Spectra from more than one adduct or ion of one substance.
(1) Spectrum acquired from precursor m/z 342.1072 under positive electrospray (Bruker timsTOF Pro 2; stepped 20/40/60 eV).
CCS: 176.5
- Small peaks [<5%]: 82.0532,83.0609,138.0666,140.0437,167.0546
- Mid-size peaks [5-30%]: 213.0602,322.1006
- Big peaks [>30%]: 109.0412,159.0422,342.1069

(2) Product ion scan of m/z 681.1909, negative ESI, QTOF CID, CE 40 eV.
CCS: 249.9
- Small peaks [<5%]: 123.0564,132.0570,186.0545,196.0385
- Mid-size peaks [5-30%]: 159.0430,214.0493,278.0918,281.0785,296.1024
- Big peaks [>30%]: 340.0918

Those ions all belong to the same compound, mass 341.0999 from 342.1072 as [M+H]+, 341.0991 from 681.1909 as [2M-H]-.
Formula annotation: C15H14F3N3O3. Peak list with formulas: from the [M+H]+ precursor, 322.1006 C15H14F2N3O3+; 159.0422 C8H6F3+; 138.0666 C6H8N3O+; 83.0609 C4H7N2+. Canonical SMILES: Cn1nccc1C(=O)N(CC(=O)O)Cc1ccc(C(F)(F)F)cc1. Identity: 2-[1-(1-methyl-1H-pyrazol-5-yl)-N-{[4-(trifluoromethyl)phenyl]methyl}formamido]acetic acid.
